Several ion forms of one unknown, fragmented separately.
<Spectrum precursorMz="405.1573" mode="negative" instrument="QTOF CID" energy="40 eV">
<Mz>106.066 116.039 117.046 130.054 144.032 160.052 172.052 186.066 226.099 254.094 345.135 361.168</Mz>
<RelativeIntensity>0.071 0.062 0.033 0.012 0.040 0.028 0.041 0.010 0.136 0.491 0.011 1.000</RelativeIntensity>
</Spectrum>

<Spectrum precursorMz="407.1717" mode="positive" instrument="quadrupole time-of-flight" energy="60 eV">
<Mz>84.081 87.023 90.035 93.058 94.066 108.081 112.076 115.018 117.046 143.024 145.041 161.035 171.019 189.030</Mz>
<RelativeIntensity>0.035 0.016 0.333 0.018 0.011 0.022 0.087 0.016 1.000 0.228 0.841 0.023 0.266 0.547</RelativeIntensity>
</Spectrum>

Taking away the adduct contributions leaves 406.1646 from 405.1573 as [M-H]-, 406.1644 from 407.1717 as [M+H]+.
{"formula": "C22H22N4O4", "fragments": "from the [M-H]- precursor, 361.168 C21H21N4O2-; 254.094 C14H12N3O2-; 226.099 C13H12N3O-; 116.039 C7H4N2-; 106.066 C7H8N-", "smiles": "CN(C(=O)C1CCN(C(=O)c2ccc3[nH]nc(C(=O)O)c3c2)CC1)c1ccccc1"}
